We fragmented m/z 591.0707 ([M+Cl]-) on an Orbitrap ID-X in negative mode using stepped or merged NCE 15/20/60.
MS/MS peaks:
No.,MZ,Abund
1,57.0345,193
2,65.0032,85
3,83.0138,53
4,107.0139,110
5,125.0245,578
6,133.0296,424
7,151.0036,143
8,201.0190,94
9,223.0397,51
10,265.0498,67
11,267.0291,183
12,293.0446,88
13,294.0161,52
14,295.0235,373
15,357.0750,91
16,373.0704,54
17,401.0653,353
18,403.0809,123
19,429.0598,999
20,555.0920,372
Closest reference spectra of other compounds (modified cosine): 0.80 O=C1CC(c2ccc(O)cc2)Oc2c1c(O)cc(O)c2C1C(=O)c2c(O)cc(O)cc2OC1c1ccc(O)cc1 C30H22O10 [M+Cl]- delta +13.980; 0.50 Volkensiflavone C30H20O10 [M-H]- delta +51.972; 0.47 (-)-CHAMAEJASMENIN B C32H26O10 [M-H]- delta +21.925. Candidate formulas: C24H25Cl2F2N4O3P (+0.6 ppm), C30H20O11 (+1.3 ppm), C25H29ClO8S2 (+3.7 ppm), C28H23ClF2N2O4S (-4.0 ppm), C16H29O19P (-5.0 ppm); 412 CHNOPSFCl formulas within 5 ppm. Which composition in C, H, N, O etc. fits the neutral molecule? C30H20O11. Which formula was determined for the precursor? C30H20ClO11-. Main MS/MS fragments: 555.0920 C30H19O11-; 133.0296 C8H5O2-; 125.0245 C6H5O3-. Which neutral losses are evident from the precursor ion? ClH (hydrogen chloride) to 555.0920. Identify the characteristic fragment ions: 151.0036 = flavonoid A-ring RDA ion (1,3A-). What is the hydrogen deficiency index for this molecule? 21. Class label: Phenylpropanoids and polyketides > Flavonoids > Biflavonoids and polyflavonoids. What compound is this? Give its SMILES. O=C1c2c(O)cc(O)cc2OC(c2ccc(O)c(O)c2)C1c1c(O)cc(O)c2c(=O)cc(-c3ccc(O)cc3)oc12. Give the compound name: 3'-Hydroxy-Volkensiflavon. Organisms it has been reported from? Garcinia nervosa.
